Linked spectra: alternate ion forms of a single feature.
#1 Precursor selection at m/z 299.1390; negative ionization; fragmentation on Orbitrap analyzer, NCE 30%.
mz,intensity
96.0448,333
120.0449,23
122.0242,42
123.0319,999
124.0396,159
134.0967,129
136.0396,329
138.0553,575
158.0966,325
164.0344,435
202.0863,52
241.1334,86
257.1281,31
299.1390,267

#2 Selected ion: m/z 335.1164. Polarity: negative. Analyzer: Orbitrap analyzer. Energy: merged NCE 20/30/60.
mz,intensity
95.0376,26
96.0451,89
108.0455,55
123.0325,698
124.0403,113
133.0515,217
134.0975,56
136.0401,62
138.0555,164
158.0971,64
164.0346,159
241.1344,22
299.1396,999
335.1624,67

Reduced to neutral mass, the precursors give 300.1463 from 299.1390 as [M-H]-, 300.1470 from 335.1164 as [M+Cl]-.
formula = C17H20N2O3
fragments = from the [M-H]- precursor, 164.0344 C8H6NO3-; 138.0553 C7H8NO2-; 136.0396 C7H6NO2-; 123.0319 C6H5NO2-; 96.0448 C5H6NO-
smiles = Cc1[nH]ccc(=O)c1OCC(=O)Nc1ccc(C(C)C)cc1
